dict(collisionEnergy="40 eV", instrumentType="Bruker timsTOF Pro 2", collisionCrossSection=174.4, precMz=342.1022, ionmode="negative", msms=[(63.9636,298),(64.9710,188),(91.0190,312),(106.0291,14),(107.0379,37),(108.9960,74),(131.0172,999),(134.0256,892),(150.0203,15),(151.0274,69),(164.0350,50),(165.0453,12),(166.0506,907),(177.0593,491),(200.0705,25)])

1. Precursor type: [M-H]-
2. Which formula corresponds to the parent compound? C15H21NO6S
3. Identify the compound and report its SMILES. c1ccc(C(=O)OC)c(NS(=O)(=O)CC(OCC)C2CC2)c1O
